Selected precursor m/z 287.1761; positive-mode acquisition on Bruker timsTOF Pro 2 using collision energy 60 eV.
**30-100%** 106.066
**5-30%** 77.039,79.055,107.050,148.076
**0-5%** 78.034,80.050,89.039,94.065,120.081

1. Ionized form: [M+H]+
2. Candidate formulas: C17H22N2O2 (+2.4 ppm), C16H27ClO2 (-4.0 ppm), C14H26ClF3 (+4.6 ppm), C12H23ClN6 (+5.4 ppm), C12H22F4N2O (+7.0 ppm); 16 CHNOPSFCl formulas within 10 ppm
3. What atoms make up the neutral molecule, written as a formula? C17H22N2O2
4. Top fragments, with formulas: 148.076 C9H10NO+; 107.050 C7H7O+; 106.066 C7H8N+; 79.055 C6H7+; 77.039 C6H5+
5. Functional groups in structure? amide, tertiary amine, benzene ring, pyrrolidine
6. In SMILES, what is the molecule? O1C2CCC1C1CN(Cc3cccc(NC(C)=O)c3)CC21
